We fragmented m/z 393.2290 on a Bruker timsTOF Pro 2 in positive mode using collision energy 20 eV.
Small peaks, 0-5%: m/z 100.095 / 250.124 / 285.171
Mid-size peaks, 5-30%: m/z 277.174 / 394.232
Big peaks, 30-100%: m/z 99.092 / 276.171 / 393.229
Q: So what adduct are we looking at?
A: [M+H]+
Q: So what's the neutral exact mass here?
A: 392.2212
Q: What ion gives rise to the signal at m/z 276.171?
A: C15H22N3O2+
Q: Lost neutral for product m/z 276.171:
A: C8H7N
Q: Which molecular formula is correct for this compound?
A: C23H28N4O2
Q: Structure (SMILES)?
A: C1(C(=O)NCC(c2ccc(OC)cc2)c2c[nH]c3ccccc23)CNCCN1C
